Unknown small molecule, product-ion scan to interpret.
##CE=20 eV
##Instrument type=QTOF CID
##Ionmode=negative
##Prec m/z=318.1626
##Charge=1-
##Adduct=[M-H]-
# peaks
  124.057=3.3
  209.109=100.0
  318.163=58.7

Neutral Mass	319.1696
Precursor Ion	C17H21FN3O2-
Fragments	209.109 C11H14FN2O-, 124.057 C7H7FN-
Formula	C17H22FN3O2
Smiles	Cc1ccc(F)cc1NC(=O)C(C)N(C)Cc1c(C)noc1C
Name	2-{[(3,5-dimethyl-1,2-oxazol-4-yl)methyl](methyl)amino}-N-(5-fluoro-2-methylphenyl)propanamide
